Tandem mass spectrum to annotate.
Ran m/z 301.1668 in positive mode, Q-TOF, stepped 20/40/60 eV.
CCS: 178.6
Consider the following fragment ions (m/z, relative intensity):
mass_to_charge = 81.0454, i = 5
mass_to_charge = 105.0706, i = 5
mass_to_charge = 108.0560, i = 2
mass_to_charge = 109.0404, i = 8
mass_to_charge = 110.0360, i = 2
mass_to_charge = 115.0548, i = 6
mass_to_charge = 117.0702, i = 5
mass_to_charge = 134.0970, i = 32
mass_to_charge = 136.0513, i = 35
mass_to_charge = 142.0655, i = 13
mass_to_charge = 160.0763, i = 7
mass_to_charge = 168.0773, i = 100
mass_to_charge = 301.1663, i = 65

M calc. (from [M+H]+): 301.1668 - 1.0073 = 300.1595 Da
25 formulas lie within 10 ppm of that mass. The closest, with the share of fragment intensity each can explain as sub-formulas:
C16H20N4O2 +3.0 ppm, 100%
C11H21ClN8 +5.8 ppm, 91%
C9H17FN10O +8.1 ppm, 100%
Rather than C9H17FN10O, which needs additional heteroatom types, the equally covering C16H20N4O2 is selected (+3.0 ppm, RDBE 9).
Can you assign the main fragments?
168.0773 C7H10N3O2+, loss of C9H11N
160.0763 C10H10NO+, loss of C6H11N3O
142.0655 C10H8N+, loss of C6H13N3O2
136.0513 C6H6N3O+, loss of C10H15NO
134.0970 C9H12N+, loss of C7H9N3O2
115.0548 C9H7+, loss of C7H14N4O2
109.0404 C5H5N2O+, loss of C11H16N2O
105.0706 C8H9+, loss of C8H12N4O2
81.0454 C4H5N2+, loss of C12H16N2O2
Give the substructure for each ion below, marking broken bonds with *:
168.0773 *C(=O)Nc1cnn(CCOC)c1
160.0763 *C(=O)N1CCc2ccccc2C1
136.0513 *CCn1cc(NC(*)=O)cn1
134.0970 *N1CCc2ccccc2C1
Spectrum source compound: COCCn1cc(NC(=O)N2CCc3ccccc3C2)cn1, C16H20N4O2.
